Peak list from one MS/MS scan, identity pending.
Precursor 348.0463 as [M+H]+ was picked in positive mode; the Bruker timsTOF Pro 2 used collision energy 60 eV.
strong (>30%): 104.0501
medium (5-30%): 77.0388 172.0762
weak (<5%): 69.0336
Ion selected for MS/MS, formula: C17H15ClNO3S+
Peak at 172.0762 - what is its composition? C11H10NO+
Indicative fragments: 77.0388 = phenyl
Best-fit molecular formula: C17H14ClNO3S
Any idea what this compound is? 4-[(3-chlorobenzenesulfonyl)methyl]-5-methyl-2-phenyl-1,3-oxazole
2D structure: Cc1oc(-c2ccccc2)nc1CS(=O)(=O)c1cccc(Cl)c1
